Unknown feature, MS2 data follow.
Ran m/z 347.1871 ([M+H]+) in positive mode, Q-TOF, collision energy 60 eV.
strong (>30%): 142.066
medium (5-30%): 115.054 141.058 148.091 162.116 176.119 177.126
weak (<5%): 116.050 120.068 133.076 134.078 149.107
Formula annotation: C21H22N4O. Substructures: amide, aniline nitrogen, benzene ring, pyridine, pyrrolidine. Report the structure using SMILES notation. c1ccc2cccc(CC(=O)NCc3ccnc(N4CCCC4)c3)c2n1.
